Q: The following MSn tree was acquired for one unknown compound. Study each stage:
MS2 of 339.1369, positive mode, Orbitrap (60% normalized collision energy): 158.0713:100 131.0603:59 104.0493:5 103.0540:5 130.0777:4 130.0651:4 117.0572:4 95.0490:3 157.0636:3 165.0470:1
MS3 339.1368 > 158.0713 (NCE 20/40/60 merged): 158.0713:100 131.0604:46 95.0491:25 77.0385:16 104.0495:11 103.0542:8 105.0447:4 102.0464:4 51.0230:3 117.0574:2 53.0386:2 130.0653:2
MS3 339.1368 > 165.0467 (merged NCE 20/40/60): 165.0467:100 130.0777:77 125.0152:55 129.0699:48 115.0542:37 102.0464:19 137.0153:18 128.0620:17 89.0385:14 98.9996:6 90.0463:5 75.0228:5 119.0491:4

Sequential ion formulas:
C19H20ClN4+ -(C10H12ClN)-> C9H8N3+
C19H20ClN4+ -(C9H10N4)-> C10H10Cl+
Which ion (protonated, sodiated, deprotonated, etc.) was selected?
[M+H]+
Predicted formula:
C19H19ClN4
Write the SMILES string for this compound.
C(NC(c1ccccc1)c1ncn[nH]1)C1(c2cccc(Cl)c2)CC1
Name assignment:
{[1-(3-chlorophenyl)cyclopropyl]methyl}[phenyl(4H-1,2,4-triazol-3-yl)methyl]amine
